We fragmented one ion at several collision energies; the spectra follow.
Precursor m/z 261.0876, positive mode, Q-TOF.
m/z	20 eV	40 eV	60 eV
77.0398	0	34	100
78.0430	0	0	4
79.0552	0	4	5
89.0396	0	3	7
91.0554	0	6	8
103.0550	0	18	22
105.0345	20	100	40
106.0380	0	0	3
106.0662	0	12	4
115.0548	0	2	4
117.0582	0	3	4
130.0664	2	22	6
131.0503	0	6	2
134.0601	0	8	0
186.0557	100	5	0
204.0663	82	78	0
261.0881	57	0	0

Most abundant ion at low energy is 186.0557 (C11H8NO2+); at high energy it is 77.0398 (C6H5+).
adduct	[M+H]+
fragments	204.0663 C11H10NO3+; 186.0557 C11H8NO2+; 130.0664 C9H8N+; 77.0398 C6H5+
formula	C13H12N2O4
smiles	Cc1noc(-c2ccccc2)c1C(=O)OCC(N)=O
